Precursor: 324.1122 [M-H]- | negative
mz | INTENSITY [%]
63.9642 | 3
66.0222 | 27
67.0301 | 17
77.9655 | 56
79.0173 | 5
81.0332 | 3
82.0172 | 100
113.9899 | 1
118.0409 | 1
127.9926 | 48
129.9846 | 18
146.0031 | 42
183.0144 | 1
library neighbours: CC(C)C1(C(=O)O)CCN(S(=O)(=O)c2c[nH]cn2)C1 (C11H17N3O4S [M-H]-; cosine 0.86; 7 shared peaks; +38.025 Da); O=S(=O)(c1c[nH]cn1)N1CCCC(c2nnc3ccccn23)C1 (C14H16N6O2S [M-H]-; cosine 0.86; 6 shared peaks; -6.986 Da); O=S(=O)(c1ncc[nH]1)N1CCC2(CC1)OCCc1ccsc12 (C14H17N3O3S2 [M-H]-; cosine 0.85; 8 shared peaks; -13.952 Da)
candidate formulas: C14H20N3O4P (+1.0 ppm), C13H19N5O3S (-4.3 ppm), C13H16F5N3O (-5.8 ppm), C15H20ClF4N (-7.9 ppm), C12H19F3N3O2P (+8.5 ppm); 44 CHNOPSFCl formulas within 10 ppm
formula: C13H19N5O3S
rdbe: 7
smiles: n1(CC)cc(C2OCCCC2NS(=O)(=O)c2ncc[nH]2)cn1
instrument: Bruker timsTOF Pro 2
collision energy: 60 eV
ccs: 181.8
